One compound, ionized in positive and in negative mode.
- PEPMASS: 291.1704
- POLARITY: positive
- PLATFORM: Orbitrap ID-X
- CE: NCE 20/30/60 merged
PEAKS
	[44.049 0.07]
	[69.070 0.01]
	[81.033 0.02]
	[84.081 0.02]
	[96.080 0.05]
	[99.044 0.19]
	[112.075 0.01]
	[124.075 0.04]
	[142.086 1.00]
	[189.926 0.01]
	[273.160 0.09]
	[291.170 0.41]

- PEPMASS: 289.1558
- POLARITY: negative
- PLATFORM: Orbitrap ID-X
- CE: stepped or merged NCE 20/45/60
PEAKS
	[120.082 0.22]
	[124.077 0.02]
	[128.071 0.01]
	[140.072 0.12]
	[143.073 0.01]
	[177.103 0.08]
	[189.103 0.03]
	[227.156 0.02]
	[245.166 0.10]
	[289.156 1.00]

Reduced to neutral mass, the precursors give 290.1631 from 291.1704 as [M+H]+, 290.1631 from 289.1558 as [M-H]-.
Formula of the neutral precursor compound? C16H22N2O3
Main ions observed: from the [M+H]+ precursor, 273.160 C16H21N2O2+; 142.086 C7H12NO2+; 99.044 C5H7O2+; 96.080 C6H10N+; 44.049 C2H6N+
Give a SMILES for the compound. Cc1ccc(NC(=O)CN2CCC(C(=O)O)CC2)c(C)c1
Compound: 1-{[(2,4-dimethylphenyl)carbamoyl]methyl}piperidine-4-carboxylic acid
